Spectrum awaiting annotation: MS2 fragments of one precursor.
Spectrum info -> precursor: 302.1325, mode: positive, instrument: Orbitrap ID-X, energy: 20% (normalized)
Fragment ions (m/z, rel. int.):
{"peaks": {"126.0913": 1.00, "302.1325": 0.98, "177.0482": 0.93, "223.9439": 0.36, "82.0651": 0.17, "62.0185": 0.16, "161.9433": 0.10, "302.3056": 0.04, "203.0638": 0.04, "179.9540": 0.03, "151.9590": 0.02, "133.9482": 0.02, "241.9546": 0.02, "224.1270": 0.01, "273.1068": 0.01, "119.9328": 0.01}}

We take [M+H]+, so the intact neutral weighs 302.1325 - 1.0073 = 301.1252 Da.
Against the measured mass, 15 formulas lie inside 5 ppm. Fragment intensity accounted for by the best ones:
C10H18F3N3O4 +0.9 ppm, 74%
C16H19N3OS +1.1 ppm, 80%
C15H21ClFNO2 +2.5 ppm, 74%
C13H20FN3O2S -2.7 ppm, 79%
Rather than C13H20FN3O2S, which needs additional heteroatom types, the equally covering C16H19N3OS is selected (+1.1 ppm, RDBE 9).
Consistent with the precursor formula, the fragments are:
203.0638 C11H11N2S+, loss of C5H9NO
177.0482 C9H9N2S+, loss of C7H11NO
126.0913 C7H12NO+, loss of C9H8N2S
82.0651 C5H8N+, loss of C11H12N2OS
Fragment-to-structure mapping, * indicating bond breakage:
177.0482 *Nc1ccc(-c2nccs2)cc1
126.0913 *C(=O)CCC1CCNC1
82.0651 *CC1CCNC1
The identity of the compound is O=C(CCC1CCNC1)Nc1ccc(-c2nccs2)cc1, formula C16H19N3OS.
